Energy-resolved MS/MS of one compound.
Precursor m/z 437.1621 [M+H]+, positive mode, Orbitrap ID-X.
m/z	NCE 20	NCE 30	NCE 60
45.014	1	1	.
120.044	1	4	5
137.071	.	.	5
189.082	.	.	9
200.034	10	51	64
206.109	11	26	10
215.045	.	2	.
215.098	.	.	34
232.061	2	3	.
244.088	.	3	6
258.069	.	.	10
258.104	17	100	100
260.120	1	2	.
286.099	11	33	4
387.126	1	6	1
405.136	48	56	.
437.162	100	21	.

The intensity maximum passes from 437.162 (C23H22FN4O4+) at low energy to 258.104 (C14H13FN3O+) at high energy.
Fragmentation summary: 405.136 C22H18FN4O3+, 286.099 C15H13FN3O2+, 258.104 C14H13FN3O+, 215.098 C13H12FN2+, 206.109 C11H13FN3+, 200.034 C11H6NO3+
Composition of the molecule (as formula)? C23H21FN4O4
SMILES: CCc1c(-c2ccc(F)cc2)nn2c1NC(=O)C2CC(=O)Nc1ccccc1C(=O)OC
